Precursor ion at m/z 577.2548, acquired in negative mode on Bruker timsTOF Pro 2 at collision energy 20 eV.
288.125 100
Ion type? [2M-H]-. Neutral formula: C16H19NO4. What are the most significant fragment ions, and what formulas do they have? 288.125 C16H18NO4-.
